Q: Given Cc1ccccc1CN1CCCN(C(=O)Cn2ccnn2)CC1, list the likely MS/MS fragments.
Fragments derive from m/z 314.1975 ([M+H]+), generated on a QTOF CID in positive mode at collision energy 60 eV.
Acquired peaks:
**Tall (> 30 %)** 77.0392,105.0702
**Medium (5–30 %)** 79.0548,103.0546
Collision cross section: 170.1
